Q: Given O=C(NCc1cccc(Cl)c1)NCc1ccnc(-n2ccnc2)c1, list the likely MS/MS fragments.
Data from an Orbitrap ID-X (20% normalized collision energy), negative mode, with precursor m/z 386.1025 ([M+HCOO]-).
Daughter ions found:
44.9977	18
144.9857	3
166.0059	10	C8H5ClNO-
199.0619	6	C10H7N4O-
302.0598	2
340.0965	100	C17H15ClN5O-
